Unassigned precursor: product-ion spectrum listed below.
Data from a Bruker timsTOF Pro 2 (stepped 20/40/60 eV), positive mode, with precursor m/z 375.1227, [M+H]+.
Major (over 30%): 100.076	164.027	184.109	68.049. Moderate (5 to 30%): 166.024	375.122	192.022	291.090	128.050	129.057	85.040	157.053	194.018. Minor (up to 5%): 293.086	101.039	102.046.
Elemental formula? C18H19ClN4O3. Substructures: amide; methoxy; benzene ring; indole; pyrrolidine; aryl chloride. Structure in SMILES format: COC1CC(c2nnc(C)o2)N(C(=O)Cc2c[nH]c3cc(Cl)ccc23)C1.
